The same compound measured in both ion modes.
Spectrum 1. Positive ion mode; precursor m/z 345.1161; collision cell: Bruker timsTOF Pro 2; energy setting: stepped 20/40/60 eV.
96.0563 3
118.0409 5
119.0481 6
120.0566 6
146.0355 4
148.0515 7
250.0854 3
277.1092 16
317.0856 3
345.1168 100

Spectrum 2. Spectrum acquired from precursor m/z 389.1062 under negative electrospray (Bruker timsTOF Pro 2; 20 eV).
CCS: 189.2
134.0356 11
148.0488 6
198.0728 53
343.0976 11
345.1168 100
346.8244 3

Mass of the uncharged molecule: 344.1088 from 345.1161 as [M+H]+, 344.1080 from 389.1062 as [M+HCOO]-.
FORMULA: C17H14F2N4O2
FRAGMENTS: from the [M+HCOO]- precursor, 345.1168 C17H15F2N4O2-
SMILES: O=C(c1ccc2nncn2c1)N1CCCc2cc(OC(F)F)ccc21
NAME: 6-(difluoromethoxy)-1-{[1,2,4]triazolo[4,3-a]pyridine-6-carbonyl}-1,2,3,4-tetrahydroquinoline
